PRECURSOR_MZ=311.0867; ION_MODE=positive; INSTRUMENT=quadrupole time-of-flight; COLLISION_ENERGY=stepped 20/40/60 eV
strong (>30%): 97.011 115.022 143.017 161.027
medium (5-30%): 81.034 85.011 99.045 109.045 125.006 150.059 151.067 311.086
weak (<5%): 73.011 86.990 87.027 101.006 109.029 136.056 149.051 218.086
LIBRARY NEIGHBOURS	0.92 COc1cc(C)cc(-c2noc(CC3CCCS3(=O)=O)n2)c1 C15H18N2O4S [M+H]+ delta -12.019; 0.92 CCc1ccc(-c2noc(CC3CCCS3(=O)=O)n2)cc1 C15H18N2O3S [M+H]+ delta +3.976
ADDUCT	[M+H]+
CANDIDATE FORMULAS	C14H13ClF2N4 (-0.8 ppm), C14H15FN2O3S (+2.2 ppm), C13H20ClFO3S (-3.7 ppm), C10H19F4O2PS (+4.8 ppm); 65 CHNOPSFCl formulas within 10 ppm
FORMULA	C14H15FN2O3S
FRAGMENTS	151.067 C8H8FN2+; 149.051 C8H6FN2+; 109.045 C7H6F+; 87.027 C4H7S+; 86.990 C3H3OS+
SMILES	C1CCC(Cc2nc(-c3ccc(C)c(F)c3)no2)S1(=O)=O
